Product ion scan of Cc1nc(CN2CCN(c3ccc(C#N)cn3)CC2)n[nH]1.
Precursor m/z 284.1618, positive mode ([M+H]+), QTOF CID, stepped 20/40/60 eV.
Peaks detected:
146.0721[100.0] / 201.1140[70.6] / 172.0876[62.8] /
284.1618[48.3] / 103.0299[40.3] / 139.0989[11.1] /
119.0614[10.8] / 96.0565[10.0] / 144.0565[9.0] /
120.0564[7.2] / 157.0639[5.3] / 82.0653[4.9] /
76.0184[4.1] / 130.0411[4.1] / 186.0914[3.7] /
170.0720[3.1] / 156.0563[3.1] / 132.0573[2.4] /
129.0449[2.1]
Ion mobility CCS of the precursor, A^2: 174.0
